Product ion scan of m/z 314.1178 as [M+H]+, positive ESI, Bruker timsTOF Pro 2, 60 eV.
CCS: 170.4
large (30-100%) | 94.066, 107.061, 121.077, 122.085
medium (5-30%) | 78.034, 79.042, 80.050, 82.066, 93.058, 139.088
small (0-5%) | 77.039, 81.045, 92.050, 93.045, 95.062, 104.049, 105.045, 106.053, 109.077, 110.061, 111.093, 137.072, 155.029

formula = C13H19N3O4S
smiles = CC1CN(S(=O)(=O)c2ccc(N(C)C)nc2)CC1C(=O)O
name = rac-(3R,4R)-1-{[6-(dimethylamino)pyridin-3-yl]sulfonyl}-4-methylpyrrolidine-3-carboxylic acid
